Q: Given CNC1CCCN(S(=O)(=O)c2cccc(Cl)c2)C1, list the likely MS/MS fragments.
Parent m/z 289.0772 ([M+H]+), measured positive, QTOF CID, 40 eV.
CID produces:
strong (>30%): 111.000 174.962
medium (5-30%): 203.989 258.036 139.006
weak (<5%): 75.023 82.066
